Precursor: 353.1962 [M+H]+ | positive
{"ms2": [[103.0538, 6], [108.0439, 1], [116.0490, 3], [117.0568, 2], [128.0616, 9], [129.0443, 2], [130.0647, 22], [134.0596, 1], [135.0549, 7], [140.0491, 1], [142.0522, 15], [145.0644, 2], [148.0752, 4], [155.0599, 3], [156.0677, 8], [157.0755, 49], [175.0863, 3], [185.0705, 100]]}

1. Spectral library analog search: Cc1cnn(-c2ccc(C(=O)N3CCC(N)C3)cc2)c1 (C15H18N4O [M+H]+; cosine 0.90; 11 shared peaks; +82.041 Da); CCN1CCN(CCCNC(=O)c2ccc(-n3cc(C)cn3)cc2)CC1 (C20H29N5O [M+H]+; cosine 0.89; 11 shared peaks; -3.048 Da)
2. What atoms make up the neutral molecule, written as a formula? C20H24N4O2
3. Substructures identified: amide; benzene ring; piperidine; pyrazole
4. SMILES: Cc1cnn(-c2ccc(C(=O)N3CCC(NC(=O)C4CC4)CC3)cc2)c1
5. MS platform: Orbitrap ID-X
6. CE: NCE 60%
